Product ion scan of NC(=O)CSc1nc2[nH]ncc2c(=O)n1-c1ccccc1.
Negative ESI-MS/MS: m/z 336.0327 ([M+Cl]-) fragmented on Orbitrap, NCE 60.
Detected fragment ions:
large | 211.061 [C11H7N4O-]	226.072	133.015 [C5HN4O-]	168.056
medium | 90.001 [C2H4NOS-]	107.036 [C4H3N4-]	117.045	135.030 [C5H3N4O-]	65.014	227.056	241.018
small | 65.998	151.026	41.998 [CNO-]	243.034
